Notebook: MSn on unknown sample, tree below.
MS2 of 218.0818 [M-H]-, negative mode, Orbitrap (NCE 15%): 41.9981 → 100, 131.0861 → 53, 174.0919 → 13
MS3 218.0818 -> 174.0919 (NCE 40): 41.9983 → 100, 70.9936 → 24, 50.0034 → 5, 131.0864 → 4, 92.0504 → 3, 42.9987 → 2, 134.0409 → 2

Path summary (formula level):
C12H12NO3- -(CO2)-> C11H12NO-
Q: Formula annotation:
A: C12H13NO3
Q: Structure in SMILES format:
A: N1CC(C(=O)O)(c2ccccc2)CCC1=O
